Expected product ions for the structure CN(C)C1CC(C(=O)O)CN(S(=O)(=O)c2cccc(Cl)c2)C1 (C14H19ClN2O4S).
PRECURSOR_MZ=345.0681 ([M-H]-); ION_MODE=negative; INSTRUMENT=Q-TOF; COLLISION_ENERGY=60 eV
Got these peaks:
Product m/z  rel_int %  annotation
63.9629  4  O2S-
64.9715  4  HO2S-
91.9826  2  CH2NO2S-
111.0013  66  C6H4Cl-
125.0057  3  C6H5OS-
126.0107  9
174.9627  100  C6H4ClO2S-
189.9738  32  C6H5ClNO2S-
245.0174  3  C9H10ClN2O2S-
Collision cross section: 174.3
